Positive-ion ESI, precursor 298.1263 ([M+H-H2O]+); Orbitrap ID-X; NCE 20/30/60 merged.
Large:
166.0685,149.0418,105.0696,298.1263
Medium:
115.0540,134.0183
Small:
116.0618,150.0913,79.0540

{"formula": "C18H21NO2S", "smiles": "Cc1cccc(CC(=O)NCC2(O)CCCc3sccc32)c1"}
